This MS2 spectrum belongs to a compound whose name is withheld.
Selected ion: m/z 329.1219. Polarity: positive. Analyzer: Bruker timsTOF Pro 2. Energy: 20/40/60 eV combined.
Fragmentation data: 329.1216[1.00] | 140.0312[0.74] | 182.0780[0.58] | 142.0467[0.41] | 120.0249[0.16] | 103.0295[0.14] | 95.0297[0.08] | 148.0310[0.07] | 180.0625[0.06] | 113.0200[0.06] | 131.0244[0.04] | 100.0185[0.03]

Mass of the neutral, [M+H]+ basis: 329.1219 - 1.0073 = 328.1146 Da
Elemental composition C17H14F2N4O (+3.2 ppm, RDBE 12), picked from 59 formulas within 10 ppm.
Main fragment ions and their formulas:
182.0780 C10H10F2N+, loss of C7H5N3O
180.0625 C10H8F2N+, loss of C7H7N3O
142.0467 C7H6F2N+, loss of C10H9N3O
140.0312 C7H4F2N+, loss of C10H11N3O
131.0244 C7H3N2O+, loss of C10H12F2N2
120.0249 C7H3FN+, loss of C10H12FN3O
113.0200 C6H3F2+, loss of C11H12N4O
103.0295 C6H3N2+, loss of C11H12F2N2O
95.0297 C6H4F+, loss of C11H11FN4O
Likely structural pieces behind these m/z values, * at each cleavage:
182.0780 *C1CCN(c2c(F)cccc2F)C1
180.0625 *C1CCN(c2c(F)cccc2F)C1
131.0244 *C(=O)c1ccc(C#N)cn1
113.0200 *c1c(F)cccc1F
In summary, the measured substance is N#Cc1ccc(C(=O)NC2CCN(c3c(F)cccc3F)C2)nc1, of composition C17H14F2N4O.
